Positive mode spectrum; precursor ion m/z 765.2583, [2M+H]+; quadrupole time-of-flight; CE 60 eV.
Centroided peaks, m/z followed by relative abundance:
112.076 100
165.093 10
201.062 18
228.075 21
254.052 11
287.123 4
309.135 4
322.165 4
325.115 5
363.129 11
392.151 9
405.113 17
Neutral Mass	382.1253
Fragments	112.076 C6H10NO+
Formula	C17H17F3N4O3
Groups	carboxylic acid; urea; benzene ring; pyrazole; trifluoromethyl
Smiles	O=C(Nc1cnn(-c2ccccc2)c1C(F)(F)F)NC1CCC(C(=O)O)C1
